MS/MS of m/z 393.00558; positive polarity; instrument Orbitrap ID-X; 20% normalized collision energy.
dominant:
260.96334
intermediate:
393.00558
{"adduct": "[M+H]+", "formula": "C11H13IN4O4", "precursor_ion": "C11H14IN4O4+", "fragments": "260.96334 C6H6IN4+", "smiles": "Nc1ncnc2c1c(I)cn2C1OC(CO)C(O)C1O", "name": "5-Iodotubercidin"}
